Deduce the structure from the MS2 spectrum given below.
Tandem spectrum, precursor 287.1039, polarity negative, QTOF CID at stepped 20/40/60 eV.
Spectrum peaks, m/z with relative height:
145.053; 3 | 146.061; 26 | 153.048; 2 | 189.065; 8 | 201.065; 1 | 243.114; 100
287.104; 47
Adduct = [M-H]-
Precursor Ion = C15H15N2O4-
Fragments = 243.114 C14H15N2O2-; 146.061 C9H8NO-
Neutral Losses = CO2 (carbon dioxide) to 243.114
Formula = C15H16N2O4
Rdbe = 9
Smiles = O=C1CCc2cc(C(=O)N3CCC(C(=O)O)C3)ccc2N1
